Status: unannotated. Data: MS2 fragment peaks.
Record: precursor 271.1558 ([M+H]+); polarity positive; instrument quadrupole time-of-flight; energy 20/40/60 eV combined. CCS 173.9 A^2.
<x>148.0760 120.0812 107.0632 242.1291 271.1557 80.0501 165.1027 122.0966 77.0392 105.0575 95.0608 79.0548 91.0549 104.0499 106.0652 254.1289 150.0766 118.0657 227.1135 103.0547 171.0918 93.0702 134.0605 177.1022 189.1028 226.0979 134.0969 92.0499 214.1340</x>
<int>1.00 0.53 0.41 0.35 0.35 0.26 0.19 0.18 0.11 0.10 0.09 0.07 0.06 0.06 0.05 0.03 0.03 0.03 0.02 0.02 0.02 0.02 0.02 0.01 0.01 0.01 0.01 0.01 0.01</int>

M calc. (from [M+H]+): 271.1558 - 1.0073 = 270.1485 Da
Formula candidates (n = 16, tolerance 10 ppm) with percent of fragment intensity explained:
C7H20ClFN8 +0.6 ppm, 68%
C15H18N4O +1.7 ppm, 87%
C12H19FN4O2 -2.5 ppm, 86%
C13H23N2O2P -4.4 ppm, 76%
Coverage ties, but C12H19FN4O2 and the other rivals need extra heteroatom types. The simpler C15H18N4O is right (+1.7 ppm; RDBE 9).
Interpretation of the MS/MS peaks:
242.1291 C14H16N3O+, loss of CH3N
165.1027 C9H13N2O+, loss of C6H6N2
148.0760 C9H10NO+, loss of C6H9N3
122.0966 C8H12N+, loss of C7H7N3O
120.0812 C8H10N+, loss of C7H9N3O
80.0501 C5H6N+, loss of C10H13N3O
77.0392 C6H5+, loss of C9H14N4O; phenyl
Which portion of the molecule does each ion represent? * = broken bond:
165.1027 *N(*)C(=O)c1cccc(N(C)C)c1
148.0760 *C(=O)c1cccc(N(C)C)c1
122.0966 *c1cccc(N(C)C)c1
120.0812 *c1cccc(N(C)C)c1
The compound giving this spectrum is 3-{3H,4H,5H,6H,7H-imidazo[4,5-c]pyridine-5-carbonyl}-N,N-dimethylaniline, C15H18N4O, SMILES CN(C)c1cccc(C(=O)N2CCc3nc[nH]c3C2)c1.
